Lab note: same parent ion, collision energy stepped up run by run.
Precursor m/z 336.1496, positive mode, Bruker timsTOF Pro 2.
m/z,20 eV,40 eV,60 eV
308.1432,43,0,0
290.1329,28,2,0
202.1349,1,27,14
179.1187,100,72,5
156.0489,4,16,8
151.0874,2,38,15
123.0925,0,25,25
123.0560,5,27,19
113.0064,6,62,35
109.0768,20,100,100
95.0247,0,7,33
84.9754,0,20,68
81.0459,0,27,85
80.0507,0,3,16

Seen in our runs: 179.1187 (C10H15N2O+) tops the low-energy scan, 109.0768 (C6H9N2+) tops the high-energy scan.
1. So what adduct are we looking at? [M+H]+
2. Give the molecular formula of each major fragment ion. 179.1187 C10H15N2O+, 151.0874 C8H11N2O+, 123.0925 C7H11N2+, 123.0560 C6H7N2O+, 109.0768 C6H9N2+, 95.0247 C4H3N2O+, 81.0459 C4H5N2+, 80.0507 C5H6N+
3. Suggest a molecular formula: C15H21N5O2S
4. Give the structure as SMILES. CCc1nnsc1C(=O)NC1CCCOC1c1cnn(CC)c1
